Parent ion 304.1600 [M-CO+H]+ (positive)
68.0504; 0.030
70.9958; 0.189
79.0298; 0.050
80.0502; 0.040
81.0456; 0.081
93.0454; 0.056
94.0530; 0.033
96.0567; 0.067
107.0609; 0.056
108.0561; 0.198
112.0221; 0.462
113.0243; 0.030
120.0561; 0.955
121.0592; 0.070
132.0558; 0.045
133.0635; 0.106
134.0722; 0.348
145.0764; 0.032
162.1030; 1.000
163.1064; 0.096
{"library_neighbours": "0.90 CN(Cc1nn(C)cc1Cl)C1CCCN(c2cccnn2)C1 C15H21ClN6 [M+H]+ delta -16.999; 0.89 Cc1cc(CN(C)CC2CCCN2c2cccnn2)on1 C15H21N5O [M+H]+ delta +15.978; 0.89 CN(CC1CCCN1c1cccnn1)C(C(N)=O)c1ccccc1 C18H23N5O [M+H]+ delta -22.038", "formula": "C16H21N5OS", "fragments": "162.1030 C9H12N3+, 134.0722 C7H8N3+, 133.0635 C7H7N3+, 112.0221 C5H6NS+, 108.0561 C5H6N3+", "smiles": "c1(N2CCN(C(=O)Nc3nc(CC)c(C)s3)CC2)ccccn1", "name": "N-(4-ethyl-5-methyl-1,3-thiazol-2-yl)-4-(pyridin-2-yl)piperazine-1-carboxamide", "instrument": "Bruker timsTOF Pro 2", "collision_energy": "60 eV", "ccs": "167.1"}
